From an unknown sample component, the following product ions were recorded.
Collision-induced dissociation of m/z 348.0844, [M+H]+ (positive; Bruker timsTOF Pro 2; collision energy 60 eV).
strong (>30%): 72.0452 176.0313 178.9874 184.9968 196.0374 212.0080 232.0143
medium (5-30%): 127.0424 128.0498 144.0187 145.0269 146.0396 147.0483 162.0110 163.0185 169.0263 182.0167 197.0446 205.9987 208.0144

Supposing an [M+H]+ ion, M works out to 348.0844 - 1.0073 = 347.0771 Da.
The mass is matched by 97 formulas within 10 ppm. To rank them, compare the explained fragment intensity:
C12H13F3N5O2P +3.5 ppm, 98%
C11H12F3N7OS -1.4 ppm, 96%
C13H13ClF3N5O +3.0 ppm, 96%
C16H17N3O2S2 +2.6 ppm, 92%
Same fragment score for C13H13ClF3N5O and C12H13F3N5O2P; reported formula C13H13ClF3N5O (error +3.0 ppm, RDBE 8).
Annotated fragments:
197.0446 C10H5N4O+, loss of C3H9ClF3N
178.9874 C7H3ClF3+, loss of C6H11N5O
72.0452 C3H6NO+, loss of C10H8ClF3N4
Structural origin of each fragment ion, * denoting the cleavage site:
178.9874 *c1cc(C(F)(F)F)ccc1Cl
72.0452 *C(=O)N(C)C
ID: CN(C)C(=O)NCc1cn(-c2cc(C(F)(F)F)ccc2Cl)nn1  FORMULA: C13H13ClF3N5O
